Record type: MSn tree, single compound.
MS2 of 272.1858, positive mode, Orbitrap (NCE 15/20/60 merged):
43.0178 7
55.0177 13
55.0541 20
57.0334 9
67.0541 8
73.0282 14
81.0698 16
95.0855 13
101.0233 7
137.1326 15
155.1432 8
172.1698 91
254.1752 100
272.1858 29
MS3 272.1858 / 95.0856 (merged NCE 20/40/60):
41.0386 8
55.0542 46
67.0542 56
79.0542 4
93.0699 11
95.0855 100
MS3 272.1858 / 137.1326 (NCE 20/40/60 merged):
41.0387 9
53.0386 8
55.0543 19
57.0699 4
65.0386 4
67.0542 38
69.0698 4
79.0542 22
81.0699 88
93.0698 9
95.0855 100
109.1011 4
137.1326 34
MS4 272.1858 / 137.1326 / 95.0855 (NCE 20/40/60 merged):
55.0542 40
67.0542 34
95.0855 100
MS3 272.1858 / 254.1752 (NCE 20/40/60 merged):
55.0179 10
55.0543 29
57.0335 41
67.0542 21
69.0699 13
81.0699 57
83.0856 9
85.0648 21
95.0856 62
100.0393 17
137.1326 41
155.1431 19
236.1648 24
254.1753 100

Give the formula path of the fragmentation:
C14H26NO4+, minus C7H15NO4 gives C7H11+
C14H26NO4+, minus C4H9NO4 gives C10H17+, minus C3H6 gives C7H11+
C14H26NO4+, minus H2O gives C14H24NO3+
Adduct: [M+H]+. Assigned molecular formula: C14H25NO4. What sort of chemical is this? Lipids and lipid-like molecules > Fatty Acyls > Fatty amides. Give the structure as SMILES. CCCCCCCC(=O)C(C)NC(=O)CCC(=O)O.
